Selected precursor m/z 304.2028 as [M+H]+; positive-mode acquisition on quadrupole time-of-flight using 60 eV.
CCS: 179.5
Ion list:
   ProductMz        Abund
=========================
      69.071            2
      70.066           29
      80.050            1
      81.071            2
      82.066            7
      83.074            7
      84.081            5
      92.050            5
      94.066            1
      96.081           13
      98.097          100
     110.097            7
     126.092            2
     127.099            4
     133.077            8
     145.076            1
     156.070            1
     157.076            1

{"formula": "C17H25N3O2", "groups": "alcohol; methoxy; tertiary amine; benzene ring; piperidine; imidazole", "smiles": "C1CC(n2c(C)nc3ccccc32)CCN1CC(O)COC"}
